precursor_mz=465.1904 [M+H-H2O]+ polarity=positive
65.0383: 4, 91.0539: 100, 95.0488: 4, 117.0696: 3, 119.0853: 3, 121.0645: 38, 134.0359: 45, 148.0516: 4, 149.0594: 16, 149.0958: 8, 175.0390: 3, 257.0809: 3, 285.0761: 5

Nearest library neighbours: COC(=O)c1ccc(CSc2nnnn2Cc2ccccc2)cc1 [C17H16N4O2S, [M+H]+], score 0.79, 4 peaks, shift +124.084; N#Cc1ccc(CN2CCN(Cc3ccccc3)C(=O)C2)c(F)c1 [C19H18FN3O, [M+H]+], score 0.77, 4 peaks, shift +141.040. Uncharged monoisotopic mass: 482.1941. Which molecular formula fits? C27H30O8. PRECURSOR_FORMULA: C27H29O7+. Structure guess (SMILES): C(Oc1ccccc1OC)(C(=O)OCC)C(O)c1cc(OC)c(OCc2ccccc2)c(OC)c1. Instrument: Orbitrap ID-X. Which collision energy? NCE 60.
